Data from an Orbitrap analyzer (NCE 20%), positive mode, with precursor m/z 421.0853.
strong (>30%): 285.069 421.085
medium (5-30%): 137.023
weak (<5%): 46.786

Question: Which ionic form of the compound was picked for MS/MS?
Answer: [M+H]+
Question: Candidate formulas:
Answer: C22H16N2O5S (+0.1 ppm), C14H11F2N10O2P (+1.9 ppm), C15H10F6N6O2 (+2.6 ppm), C24H17ClO5 (+3.7 ppm); 145 CHNOPSFCl formulas within 5 ppm
Question: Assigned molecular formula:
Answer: C22H16N2O5S
Question: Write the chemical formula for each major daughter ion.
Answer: 285.069 C15H13N2O2S+, 137.023 C7H5O3+
Question: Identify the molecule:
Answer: COH29
Question: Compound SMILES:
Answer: c1(O)ccc(C(=O)Nc2nc(-c3ccc(O)c(O)c3)c(-c3ccccc3)s2)cc1O
